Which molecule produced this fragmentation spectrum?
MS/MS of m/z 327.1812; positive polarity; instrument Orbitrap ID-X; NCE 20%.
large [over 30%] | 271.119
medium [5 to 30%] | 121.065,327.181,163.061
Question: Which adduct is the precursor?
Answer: [M+H]+
Question: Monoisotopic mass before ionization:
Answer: 326.1743
Question: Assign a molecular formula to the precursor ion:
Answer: C18H23N4O2+
Question: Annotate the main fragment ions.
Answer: 271.119 C14H15N4O2+, 163.061 C7H7N4O+, 121.065 C8H9O+
Question: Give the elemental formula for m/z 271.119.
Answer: C14H15N4O2+
Question: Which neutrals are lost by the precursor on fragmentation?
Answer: C4H8 (butene) to 271.119
Question: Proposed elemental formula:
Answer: C18H22N4O2
Question: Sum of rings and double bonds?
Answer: 10
Question: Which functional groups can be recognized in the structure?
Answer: methoxy, benzene ring, pyrazole
Question: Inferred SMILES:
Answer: COc1cccc(Cn2nc(C)c3cnn(C(C)(C)C)c3c2=O)c1
